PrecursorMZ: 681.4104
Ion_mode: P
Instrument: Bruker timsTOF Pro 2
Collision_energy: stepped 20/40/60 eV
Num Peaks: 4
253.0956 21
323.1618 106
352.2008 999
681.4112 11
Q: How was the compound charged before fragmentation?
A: [2M+Na]+
Q: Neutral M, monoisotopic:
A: 329.2103
Q: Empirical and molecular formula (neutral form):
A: C19H27N3O2
Q: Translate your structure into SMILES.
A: CCOc1cccc2[nH]cc(CCNC(=O)N3CCCC(C)C3)c12
